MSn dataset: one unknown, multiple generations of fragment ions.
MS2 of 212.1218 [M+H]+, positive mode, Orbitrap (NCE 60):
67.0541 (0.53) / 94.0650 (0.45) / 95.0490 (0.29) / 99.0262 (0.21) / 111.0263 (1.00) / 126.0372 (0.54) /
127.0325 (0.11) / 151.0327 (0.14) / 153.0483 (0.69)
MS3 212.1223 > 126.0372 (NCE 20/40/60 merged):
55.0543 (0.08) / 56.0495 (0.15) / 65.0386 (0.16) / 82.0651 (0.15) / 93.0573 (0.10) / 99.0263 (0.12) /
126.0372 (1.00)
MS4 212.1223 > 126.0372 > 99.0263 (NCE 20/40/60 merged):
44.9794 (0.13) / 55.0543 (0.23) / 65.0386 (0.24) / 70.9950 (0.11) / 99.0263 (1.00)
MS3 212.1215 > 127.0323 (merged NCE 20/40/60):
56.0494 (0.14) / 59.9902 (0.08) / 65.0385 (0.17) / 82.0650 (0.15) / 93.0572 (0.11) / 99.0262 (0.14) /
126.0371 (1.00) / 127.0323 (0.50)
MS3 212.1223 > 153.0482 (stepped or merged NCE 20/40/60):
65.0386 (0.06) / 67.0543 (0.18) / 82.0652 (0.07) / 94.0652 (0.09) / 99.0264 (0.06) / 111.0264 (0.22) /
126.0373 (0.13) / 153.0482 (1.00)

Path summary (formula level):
C10H18N3S+ -(C4H10N2)-> C6H8NS+ -(CHN)-> C5H7S+
C10H18N3S+ -(C5H11N)-> C5H7N2S+
C10H18N3S+ -(C3H9N)-> C7H9N2S+
Molecular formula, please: C10H17N3S. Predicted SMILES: CCCNC1CCc2nc(N)sc2C1.
